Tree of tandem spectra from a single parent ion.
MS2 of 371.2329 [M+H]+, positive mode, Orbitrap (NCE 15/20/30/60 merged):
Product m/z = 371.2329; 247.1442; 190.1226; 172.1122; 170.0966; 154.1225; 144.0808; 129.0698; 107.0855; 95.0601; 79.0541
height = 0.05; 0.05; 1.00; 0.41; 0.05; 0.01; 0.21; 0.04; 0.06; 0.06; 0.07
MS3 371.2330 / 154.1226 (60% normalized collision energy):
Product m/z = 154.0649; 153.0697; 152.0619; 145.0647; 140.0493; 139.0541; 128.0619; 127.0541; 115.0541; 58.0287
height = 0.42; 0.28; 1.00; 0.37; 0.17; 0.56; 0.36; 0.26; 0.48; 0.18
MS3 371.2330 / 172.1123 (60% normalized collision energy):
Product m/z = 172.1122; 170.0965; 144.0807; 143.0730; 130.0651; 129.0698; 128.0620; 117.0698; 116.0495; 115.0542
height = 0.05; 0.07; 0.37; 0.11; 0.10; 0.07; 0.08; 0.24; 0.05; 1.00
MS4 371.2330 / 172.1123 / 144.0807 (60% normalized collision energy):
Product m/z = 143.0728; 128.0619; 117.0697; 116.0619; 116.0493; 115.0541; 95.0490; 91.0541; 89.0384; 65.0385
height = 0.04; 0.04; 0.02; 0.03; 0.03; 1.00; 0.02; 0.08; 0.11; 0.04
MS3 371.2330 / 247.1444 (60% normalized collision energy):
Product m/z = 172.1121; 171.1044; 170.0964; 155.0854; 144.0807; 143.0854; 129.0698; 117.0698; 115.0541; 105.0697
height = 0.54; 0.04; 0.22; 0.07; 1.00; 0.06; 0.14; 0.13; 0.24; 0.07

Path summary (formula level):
C22H31N2O3+, minus C13H15NO2 gives C9H16NO+
C22H31N2O3+, minus C10H17NO3 gives C12H14N+, minus C2H4 gives C10H10N+
C22H31N2O3+, minus C8H12O gives C14H19N2O2+
1. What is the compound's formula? C22H30N2O3
2. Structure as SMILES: O=C(CCC1CCCC1)NCC(=O)N1CCCC2(C1)OCc1ccccc12
